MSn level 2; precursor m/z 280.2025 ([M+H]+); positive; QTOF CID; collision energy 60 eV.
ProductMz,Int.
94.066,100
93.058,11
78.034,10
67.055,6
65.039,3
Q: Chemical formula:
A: C15H25N3O2
Q: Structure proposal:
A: CC(C)C1OCCC1CNC(=O)NCc1ccn(C)c1
